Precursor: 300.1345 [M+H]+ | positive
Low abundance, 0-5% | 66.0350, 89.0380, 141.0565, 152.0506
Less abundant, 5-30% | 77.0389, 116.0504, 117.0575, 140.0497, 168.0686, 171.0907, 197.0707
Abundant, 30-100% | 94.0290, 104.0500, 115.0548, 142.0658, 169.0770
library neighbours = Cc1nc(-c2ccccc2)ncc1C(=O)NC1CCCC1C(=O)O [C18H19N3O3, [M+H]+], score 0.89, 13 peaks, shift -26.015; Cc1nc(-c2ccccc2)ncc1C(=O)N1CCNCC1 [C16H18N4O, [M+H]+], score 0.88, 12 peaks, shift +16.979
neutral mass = 299.1270
candidate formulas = C16H17N3O3 (+0.8 ppm), C14H19F2N3S (+1.5 ppm), C9H22FN5OS2 (+7.5 ppm); 32 CHNOPSFCl formulas within 10 ppm
formula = C16H17N3O3
fragments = 197.0707 C12H9N2O+, 169.0770 C11H9N2+, 168.0686 C11H8N2+, 94.0290 C5H4NO+, 77.0389 C6H5+
name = 2-[N-methyl-1-(4-methyl-2-phenylpyrimidin-5-yl)formamido]propanoic acid
smiles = n1c(-c2ccccc2)ncc(C(=O)N(C)C(C)C(=O)O)c1C
instrument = Bruker timsTOF Pro 2
collision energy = 60 eV
ccs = 171.4
